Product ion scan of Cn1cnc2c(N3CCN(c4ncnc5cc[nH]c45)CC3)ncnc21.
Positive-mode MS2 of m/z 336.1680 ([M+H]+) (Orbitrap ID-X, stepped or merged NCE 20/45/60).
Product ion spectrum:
[44.049, 0.05]  [133.051, 0.04]  [134.071, 0.06]  [161.082, 0.46]  [176.093, 0.37]  [187.098, 0.06]  [202.109, 0.28]  [336.167, 1.00]
